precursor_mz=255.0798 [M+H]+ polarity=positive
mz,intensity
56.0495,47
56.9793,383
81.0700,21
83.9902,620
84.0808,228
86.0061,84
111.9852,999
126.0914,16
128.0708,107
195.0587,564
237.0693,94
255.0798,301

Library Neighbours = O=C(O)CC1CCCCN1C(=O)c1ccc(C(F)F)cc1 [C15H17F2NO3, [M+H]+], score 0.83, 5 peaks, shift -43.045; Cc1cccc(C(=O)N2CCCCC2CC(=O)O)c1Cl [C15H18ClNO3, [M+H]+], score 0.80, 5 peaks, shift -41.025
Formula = C11H14N2O3S
Neutral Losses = C2H4O2 (acetic acid) to 195.0587
Diagnostic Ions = 84.0808 = tetrahydropyridinium (piperidine type)
Smiles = O=C(O)CC1CCCCN1C(=O)c1cncs1
Instrument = Orbitrap ID-X, MSn scans merged into one pseudo-MS2
Collision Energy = NCE 20/30/40/60 merged
